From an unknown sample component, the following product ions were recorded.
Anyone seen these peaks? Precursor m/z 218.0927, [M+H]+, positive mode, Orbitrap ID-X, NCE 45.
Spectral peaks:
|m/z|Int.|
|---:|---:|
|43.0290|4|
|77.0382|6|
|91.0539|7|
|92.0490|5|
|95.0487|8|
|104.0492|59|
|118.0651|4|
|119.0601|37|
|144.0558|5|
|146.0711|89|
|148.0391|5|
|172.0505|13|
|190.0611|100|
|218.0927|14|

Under [M+H]+, neutral M equals 218.0927 - 1.0073 = 217.0854 Da.
Accurate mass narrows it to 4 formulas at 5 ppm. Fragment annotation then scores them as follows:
C11H11N3O2 +1.4 ppm, 100%
C6H14F3N3S -2.9 ppm, 33%
C8H15ClF3N +4.2 ppm, 29%
m/z 146.0711 is explained by C11H11N3O2 as C8H8N3+; no subformula of C6H14F3N3S matches it.
Result: C11H11N3O2 explains the most MS/MS signal at +1.4 ppm, RDBE 8.
Peak-by-peak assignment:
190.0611 C9H8N3O2+, loss of ethylene (C2H4)
172.0505 C9H6N3O+, loss of C2H6O
146.0711 C8H8N3+, loss of C3H4O2
144.0558 C8H6N3+, loss of C3H6O2
95.0487 C6H7O+, loss of C5H5N3O
77.0382 C6H5+, loss of C5H7N3O2; phenyl
Fragments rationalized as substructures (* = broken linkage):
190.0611 *n1cnnc1-c1ccc(C(=O)O)cc1
172.0505 *C(=O)c1ccc(-c2nncn2*)cc1
146.0711 *c1ccc(-c2nncn2*)cc1
144.0558 *c1ccc(-c2nncn2*)cc1
The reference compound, CCn1cnnc1-c1ccc(C(=O)O)cc1, has the formula C11H11N3O2.
